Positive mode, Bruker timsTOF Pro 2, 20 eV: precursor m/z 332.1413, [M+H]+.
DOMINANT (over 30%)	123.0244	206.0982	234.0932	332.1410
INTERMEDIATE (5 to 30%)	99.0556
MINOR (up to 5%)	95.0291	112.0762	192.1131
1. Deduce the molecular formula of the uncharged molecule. C17H18FN3O3
2. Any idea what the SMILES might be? Cc1cc(NC(=O)C2CCN(C(=O)c3ccccc3F)CC2)no1
